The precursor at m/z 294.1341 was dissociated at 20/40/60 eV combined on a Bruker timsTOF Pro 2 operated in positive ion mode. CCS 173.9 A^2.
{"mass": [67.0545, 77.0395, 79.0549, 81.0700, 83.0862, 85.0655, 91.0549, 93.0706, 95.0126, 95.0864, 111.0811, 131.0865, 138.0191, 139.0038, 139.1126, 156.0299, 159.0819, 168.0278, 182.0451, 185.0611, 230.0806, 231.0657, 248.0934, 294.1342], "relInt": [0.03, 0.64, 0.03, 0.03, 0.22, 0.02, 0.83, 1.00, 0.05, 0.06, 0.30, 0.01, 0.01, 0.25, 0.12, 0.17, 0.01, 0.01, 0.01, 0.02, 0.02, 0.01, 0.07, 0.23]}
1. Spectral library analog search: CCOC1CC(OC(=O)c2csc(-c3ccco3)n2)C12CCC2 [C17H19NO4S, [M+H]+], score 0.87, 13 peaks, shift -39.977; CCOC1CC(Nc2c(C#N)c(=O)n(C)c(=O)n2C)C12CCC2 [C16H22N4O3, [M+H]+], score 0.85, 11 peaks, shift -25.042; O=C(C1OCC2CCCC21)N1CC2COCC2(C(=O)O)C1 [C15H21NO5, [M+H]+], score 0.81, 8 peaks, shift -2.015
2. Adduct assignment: [M+H]+
3. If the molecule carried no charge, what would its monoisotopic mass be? 293.1263
4. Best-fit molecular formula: C15H19NO5
5. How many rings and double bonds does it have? 7
6. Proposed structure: CCOC1CC(NC(=O)c2ccc(C(=O)O)o2)C12CCC2
